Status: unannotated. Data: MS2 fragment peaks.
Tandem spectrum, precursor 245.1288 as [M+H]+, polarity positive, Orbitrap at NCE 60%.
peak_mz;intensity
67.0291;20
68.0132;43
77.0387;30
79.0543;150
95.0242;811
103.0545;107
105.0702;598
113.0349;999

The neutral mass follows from [M+H]+ as 245.1288 - 1.0073 = 244.1215 Da.
How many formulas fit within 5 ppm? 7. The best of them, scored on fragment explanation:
C14H16N2O2 +1.4 ppm, 100%
C11H17FN2O3 -3.3 ppm, 96%
C9H17ClN6 +4.9 ppm, 58%
The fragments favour C14H16N2O2 (+1.4 ppm; RDBE 8).
The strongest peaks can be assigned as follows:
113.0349 C4H5N2O2+, loss of C10H12
105.0702 C8H9+, loss of C6H8N2O2
103.0545 C8H7+, loss of C6H10N2O2
95.0242 C4H3N2O+, loss of C10H14O
79.0543 C6H7+, loss of C8H10N2O2
77.0387 C6H5+, loss of C8H12N2O2; phenyl
Output: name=Etomidate; formula=C14H16N2O2; smiles=CCOC(=O)c1cncn1C(C)c1ccccc1
Compound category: Organoheterocyclic compounds > Azoles > Imidazoles
